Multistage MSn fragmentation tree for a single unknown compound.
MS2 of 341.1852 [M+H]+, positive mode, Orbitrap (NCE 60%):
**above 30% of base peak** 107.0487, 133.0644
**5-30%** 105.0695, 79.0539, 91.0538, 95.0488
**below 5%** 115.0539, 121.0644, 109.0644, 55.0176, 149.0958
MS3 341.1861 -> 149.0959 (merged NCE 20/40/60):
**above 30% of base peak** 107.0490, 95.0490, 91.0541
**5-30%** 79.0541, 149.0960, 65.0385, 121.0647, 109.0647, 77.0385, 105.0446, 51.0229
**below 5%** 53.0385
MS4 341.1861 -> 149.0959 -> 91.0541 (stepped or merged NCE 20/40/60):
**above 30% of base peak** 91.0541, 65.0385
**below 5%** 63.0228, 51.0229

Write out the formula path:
C20H25N2O3+ -(C10H12N2O2)-> C10H13O+ -(C3H6O)-> C7H7+
FORMULA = C20H24N2O3
SMILES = CC(C)Oc1ccccc1CNC(=O)NC1c2ccccc2CC1O
